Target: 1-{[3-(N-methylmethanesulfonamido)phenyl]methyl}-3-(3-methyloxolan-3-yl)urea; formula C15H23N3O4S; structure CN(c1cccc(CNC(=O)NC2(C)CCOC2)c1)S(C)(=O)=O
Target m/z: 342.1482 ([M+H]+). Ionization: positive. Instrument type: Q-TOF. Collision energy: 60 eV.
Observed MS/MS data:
moz = [78.0472, 85.0656, 90.0469, 91.0548, 105.0585, 108.0814, 118.0659, 119.0735, 120.0816, 135.0925, 161.0719, 162.0800]
h = [53, 19, 24, 32, 10, 11, 30, 57, 100, 20, 12, 9]
ion = ["C6H6+", "C5H9O+", "C7H6+", "C7H7+", "C7H7N+", "C7H10N+", "C8H8N+", "C8H9N+", "C8H10N+", "C8H11N2+", "C9H9N2O+", "C9H10N2O+"]
Ion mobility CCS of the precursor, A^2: 173.1
